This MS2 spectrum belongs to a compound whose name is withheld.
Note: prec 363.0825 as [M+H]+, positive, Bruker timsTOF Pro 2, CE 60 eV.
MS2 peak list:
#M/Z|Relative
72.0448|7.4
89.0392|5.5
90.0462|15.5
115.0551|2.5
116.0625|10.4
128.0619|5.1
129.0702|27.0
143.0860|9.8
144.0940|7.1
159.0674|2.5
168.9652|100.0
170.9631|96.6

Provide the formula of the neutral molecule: C16H19BrN4O. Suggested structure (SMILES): O=C(CCn1cncn1)NCC1(c2ccc(Br)cc2)CCC1. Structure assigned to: N-{[1-(4-bromophenyl)cyclobutyl]methyl}-3-(1H-1,2,4-triazol-1-yl)propanamide.
